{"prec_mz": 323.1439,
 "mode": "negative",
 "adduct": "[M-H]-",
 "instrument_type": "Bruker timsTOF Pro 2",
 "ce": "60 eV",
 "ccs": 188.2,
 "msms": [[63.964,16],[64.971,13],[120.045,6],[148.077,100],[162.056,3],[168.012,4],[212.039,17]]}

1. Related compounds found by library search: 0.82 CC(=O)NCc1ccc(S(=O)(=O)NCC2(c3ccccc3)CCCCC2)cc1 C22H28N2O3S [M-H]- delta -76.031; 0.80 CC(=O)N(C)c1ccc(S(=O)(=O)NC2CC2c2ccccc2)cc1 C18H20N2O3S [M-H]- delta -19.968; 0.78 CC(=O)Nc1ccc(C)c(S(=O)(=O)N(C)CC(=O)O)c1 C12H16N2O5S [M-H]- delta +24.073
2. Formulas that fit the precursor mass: C16H24N2O3S (+1.3 ppm), C8H20F4N6O3 (-6.6 ppm), C18H22F2O3 (-7.8 ppm); 40 CHNOPSFCl formulas within 10 ppm
3. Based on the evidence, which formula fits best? C16H24N2O3S
4. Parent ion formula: C16H23N2O3S-
5. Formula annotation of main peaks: 212.039 C9H10NO3S-, 168.012 C7H6NO2S-, 148.077 C9H10NO-, 64.971 HO2S-, 63.964 O2S-
6. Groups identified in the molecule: amide, sulfonamide, benzene ring
7. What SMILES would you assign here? CC(=O)NCc1ccc(S(=O)(=O)NCC2CCCCC2)cc1
